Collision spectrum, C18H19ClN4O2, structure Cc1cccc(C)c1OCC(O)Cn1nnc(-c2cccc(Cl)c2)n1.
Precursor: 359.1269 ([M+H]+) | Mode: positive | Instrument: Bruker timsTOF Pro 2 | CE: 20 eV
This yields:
# m/z,Abund,annotation
105.0704,4,C8H9+
121.0651,6,C8H9O+
123.0814,3,C8H11O+
133.1013,16,C10H13+
135.0805,18,C9H11O+
138.0106,6,
138.9951,4,
143.0859,4,C11H11+
149.0957,6,C10H13O+
152.0271,4,
161.0963,100,C11H13O+
179.1073,7,C11H15O2+
181.0280,41,C7H6ClN4+
209.0462,3,
237.0542,38,C10H10ClN4O+
331.1215,6,
359.1270,34,C18H20ClN4O2+
CCS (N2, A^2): 190.8
